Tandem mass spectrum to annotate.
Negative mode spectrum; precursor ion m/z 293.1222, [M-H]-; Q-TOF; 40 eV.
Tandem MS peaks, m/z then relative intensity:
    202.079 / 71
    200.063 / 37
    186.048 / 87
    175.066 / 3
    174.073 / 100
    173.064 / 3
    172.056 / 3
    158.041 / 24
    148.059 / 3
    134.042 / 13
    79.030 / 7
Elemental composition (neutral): C14H16F2N4O. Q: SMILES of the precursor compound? CCNC(=O)Nc1c(C)cnn1Cc1cc(F)ccc1F. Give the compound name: 1-{1-[(2,5-difluorophenyl)methyl]-4-methyl-1H-pyrazol-5-yl}-3-ethylurea.
